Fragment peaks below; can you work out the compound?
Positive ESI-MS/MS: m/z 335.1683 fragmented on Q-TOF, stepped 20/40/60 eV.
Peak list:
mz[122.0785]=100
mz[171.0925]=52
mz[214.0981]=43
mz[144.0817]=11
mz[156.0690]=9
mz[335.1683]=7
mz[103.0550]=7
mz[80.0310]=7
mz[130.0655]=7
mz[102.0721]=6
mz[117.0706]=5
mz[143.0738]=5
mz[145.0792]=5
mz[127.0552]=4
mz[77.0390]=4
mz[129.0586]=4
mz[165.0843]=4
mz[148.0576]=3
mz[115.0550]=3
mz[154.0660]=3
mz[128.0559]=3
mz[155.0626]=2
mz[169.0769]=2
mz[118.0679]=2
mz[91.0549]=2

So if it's [M+H]+, the molecule itself is 335.1683 - 1.0073 = 334.1610 Da.
The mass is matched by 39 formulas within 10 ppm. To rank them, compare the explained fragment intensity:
C17H20F2N4O +1.5 ppm, 99%
C10H17F3N10 +6.1 ppm, 96%
C12H18N10O2 -1.2 ppm, 93%
The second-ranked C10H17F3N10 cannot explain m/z 145.0792, whereas C17H20F2N4O assigns it as C6H10FN2O+.
We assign C17H20F2N4O, which fits the MS/MS peaks best (+1.5 ppm; RDBE = 9).
Can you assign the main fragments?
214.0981 C12H12N3O+, loss of C5H9F2N
171.0925 C8H12FN2O+, loss of C9H9FN2
156.0690 C7H9FN2O+, loss of C10H12FN2
130.0655 C9H8N+, loss of C8H13F2N3O
122.0785 C5H10F2N+, loss of C12H11N3O
102.0721 C5H9FN+, loss of C12H12FN3O
80.0310 C2H4F2N+, loss of C15H17N3O
We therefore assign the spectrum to c1ccc(C(C)NC(=O)N2CCCC2C(F)F)cc1-n1cccn1, a compound of formula C17H20F2N4O.
